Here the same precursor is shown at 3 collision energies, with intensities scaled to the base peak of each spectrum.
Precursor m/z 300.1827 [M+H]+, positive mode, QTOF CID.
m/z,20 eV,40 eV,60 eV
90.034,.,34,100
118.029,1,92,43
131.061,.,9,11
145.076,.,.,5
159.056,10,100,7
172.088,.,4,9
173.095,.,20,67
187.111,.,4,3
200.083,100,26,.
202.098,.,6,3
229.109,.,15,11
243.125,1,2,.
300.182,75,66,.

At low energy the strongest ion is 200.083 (C11H10N3O+), but at high energy 90.034 (C6H4N+) outgrows it.
- What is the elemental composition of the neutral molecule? C16H21N5O
- Translate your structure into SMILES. Cc1nc(C)n(-c2ccc(C(=O)N3CCNC(C)C3)cc2)n1
